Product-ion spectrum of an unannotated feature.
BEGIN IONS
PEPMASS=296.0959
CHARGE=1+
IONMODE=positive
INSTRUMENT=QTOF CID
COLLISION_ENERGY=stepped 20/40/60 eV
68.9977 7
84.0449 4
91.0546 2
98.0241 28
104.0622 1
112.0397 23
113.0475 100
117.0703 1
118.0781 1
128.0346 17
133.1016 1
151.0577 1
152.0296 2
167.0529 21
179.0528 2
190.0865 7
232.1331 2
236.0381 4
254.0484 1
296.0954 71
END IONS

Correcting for [M+H]+, the parent compound comes out at 296.0959 - 1.0073 = 295.0886 Da.
Formula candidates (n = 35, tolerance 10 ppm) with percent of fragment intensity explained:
C11H18FNO5S -1.2 ppm, 89%
C14H17NO4S +2.7 ppm, 96%
C8H18N5O3PS +6.2 ppm, 97%
C9H15F2N5O2S -9.6 ppm, 94%
Result: C14H17NO4S (+2.7 ppm, RDBE 7). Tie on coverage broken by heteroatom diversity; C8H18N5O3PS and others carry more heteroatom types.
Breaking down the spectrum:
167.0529 C9H11OS+, loss of C5H7NO3
113.0475 C5H7NO2+, loss of C9H11O2S
112.0397 C5H6NO2+, loss of C9H12O2S
98.0241 C4H4NO2+, loss of C10H14O2S
68.9977 C3HO2+, loss of C11H17NO2S
Annotated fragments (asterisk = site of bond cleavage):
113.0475 *Cc1cc(OC)no1
112.0397 *Cc1cc(OC)no1
98.0241 *c1cc(OC)no1
This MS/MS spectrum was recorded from o1nc(OC)cc1CS(=O)(=O)c1ccc(C(C)C)cc1, which has the formula C14H17NO4S.
